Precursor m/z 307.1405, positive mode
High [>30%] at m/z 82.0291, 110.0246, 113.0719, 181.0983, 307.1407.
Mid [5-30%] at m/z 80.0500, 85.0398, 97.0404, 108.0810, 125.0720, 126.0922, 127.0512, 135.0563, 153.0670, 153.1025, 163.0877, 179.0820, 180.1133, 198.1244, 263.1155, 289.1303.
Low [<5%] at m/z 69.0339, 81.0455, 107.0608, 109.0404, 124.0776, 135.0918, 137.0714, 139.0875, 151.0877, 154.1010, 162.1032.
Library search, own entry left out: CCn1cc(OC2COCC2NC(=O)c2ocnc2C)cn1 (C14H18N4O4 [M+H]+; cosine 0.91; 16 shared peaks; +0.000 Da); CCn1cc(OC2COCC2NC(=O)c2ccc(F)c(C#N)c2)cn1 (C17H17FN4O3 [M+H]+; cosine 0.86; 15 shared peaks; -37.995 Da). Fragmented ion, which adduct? [M+H]+. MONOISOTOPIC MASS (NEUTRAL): 306.1328. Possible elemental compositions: C14H18N4O4 (+1.4 ppm), C7H15F5N8 (-2.5 ppm), C14H18F4N2O (-7.5 ppm), C12H17F3N4O2 (+9.4 ppm); 28 CHNOPSFCl formulas within 10 ppm. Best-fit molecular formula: C14H18N4O4. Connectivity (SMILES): c1(C(=O)NC2COCC2Oc2cnn(CC)c2)conc1C. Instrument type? Bruker timsTOF Pro 2. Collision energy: stepped 20/40/60 eV. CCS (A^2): 171.6.
